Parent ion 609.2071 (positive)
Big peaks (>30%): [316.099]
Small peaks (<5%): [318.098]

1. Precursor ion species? [2M+Na]+
2. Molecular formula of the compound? C15H19NO3S
3. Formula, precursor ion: C30H38N2NaO6S2+
4. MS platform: Bruker timsTOF Pro 2
5. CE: 20/40/60 eV combined
6. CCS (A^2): 240.1
